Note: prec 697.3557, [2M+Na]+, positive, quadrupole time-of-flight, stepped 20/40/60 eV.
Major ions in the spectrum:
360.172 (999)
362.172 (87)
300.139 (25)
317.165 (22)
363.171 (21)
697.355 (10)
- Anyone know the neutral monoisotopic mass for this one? 337.1824
- MolecularFormula: C17H27N3O2S
- Rings/DBs: 6
- Structure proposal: s1cccc1C(CC(=O)N1CCCC(CCC)CC1)NC(N)=O
